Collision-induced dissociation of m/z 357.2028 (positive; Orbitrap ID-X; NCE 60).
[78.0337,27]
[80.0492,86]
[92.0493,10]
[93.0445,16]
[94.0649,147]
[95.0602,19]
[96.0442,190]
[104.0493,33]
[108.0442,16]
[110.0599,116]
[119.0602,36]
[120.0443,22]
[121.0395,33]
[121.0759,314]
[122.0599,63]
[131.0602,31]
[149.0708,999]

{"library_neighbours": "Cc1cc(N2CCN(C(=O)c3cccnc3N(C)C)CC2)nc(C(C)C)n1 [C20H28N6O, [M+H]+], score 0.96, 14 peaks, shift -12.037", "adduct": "[M+H]+", "formula": "C18H24N6O2", "fragments": "149.0708 C8H9N2O+; 121.0759 C7H9N2+; 96.0442 C5H6NO+", "smiles": "CN(C)c1ncccc1C(=O)NCC1CCC(c2nc(C3CC3)n[nH]2)O1"}
